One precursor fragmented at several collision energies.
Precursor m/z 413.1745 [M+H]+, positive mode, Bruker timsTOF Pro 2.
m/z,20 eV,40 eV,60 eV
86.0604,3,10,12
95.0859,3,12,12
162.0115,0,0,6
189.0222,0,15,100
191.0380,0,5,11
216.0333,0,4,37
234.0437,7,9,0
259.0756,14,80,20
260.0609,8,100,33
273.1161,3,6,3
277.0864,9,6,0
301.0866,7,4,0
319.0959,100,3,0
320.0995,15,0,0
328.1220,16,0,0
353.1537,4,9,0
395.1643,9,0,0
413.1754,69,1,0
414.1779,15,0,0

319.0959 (C15H16ClN4O2+) rules the low-energy spectrum, and 189.0222 (C10H6ClN2+) rules the high-energy one.
Question: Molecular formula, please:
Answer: C22H25ClN4O2
Question: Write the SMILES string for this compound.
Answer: CC(=O)N1CCN(C(=O)c2ccnc(-c3ccc(Cl)cc3)n2)CC12CCCCC2
Question: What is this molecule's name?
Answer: 1-{4-[2-(4-chlorophenyl)pyrimidine-4-carbonyl]-1,4-diazaspiro[5.5]undecan-1-yl}ethan-1-one
